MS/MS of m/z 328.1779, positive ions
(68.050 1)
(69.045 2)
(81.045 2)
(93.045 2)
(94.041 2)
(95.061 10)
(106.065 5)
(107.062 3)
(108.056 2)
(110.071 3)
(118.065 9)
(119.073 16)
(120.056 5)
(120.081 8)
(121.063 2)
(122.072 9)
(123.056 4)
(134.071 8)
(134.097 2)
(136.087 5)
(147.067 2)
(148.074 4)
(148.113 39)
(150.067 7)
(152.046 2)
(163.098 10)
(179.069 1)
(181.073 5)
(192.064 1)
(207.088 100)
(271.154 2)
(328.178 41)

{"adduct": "[M+H]+", "candidate_formulas": "C12H24F3N5S (+0.5 ppm), C15H26N3O3P (-1.7 ppm), C17H21N5O2 (+3.4 ppm), C16H25NO6 (+7.4 ppm); 28 CHNOPSFCl formulas within 10 ppm", "formula": "C17H21N5O2", "fragments": "207.088 C9H11N4O2+, 181.073 C7H9N4O2+, 163.098 C8H11N4+, 148.113 C10H14N+, 120.081 C8H10N+, 119.073 C8H9N+, 118.065 C8H8N+, 106.065 C7H8N+", "smiles": "CCc1ccccc1NCCn1cnc2c1c(=O)n(C)c(=O)n2C", "name": "7-{2-[(2-ethylphenyl)amino]ethyl}-1,3-dimethyl-2,3,6,7-tetrahydro-1H-purine-2,6-dione", "instrument": "Bruker timsTOF Pro 2", "collision_energy": "stepped 20/40/60 eV", "ccs": "178.7"}
